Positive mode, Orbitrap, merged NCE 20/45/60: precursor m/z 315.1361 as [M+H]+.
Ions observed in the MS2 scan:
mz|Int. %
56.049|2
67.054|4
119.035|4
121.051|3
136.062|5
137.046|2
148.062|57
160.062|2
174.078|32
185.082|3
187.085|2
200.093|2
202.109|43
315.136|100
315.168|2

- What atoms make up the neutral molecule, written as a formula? C15H15FN6O
- Best-matching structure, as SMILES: Fc1ccc(OCC2CCN(c3ncnc4nc[nH]c34)C2)nc1
